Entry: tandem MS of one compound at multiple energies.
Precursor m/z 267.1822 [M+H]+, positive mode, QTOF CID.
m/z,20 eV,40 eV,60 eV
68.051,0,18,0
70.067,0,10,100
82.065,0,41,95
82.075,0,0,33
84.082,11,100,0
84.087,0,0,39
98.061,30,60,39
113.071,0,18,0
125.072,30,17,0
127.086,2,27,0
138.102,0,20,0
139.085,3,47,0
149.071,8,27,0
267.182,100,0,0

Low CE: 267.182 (C13H23N4O2+) most intense. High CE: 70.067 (C4H8N+) most intense.
Fragments	149.071 C8H9N2O+, 138.102 C7H12N3+, 127.086 C6H11N2O+, 125.072 C6H9N2O+, 113.071 C5H9N2O+, 98.061 C5H8NO+, 84.082 C5H10N+, 82.065 C5H8N+
Formula	C13H22N4O2
Smiles	Cc1nn(C)c(C)c1OCC(=O)N1CCCC(N)C1
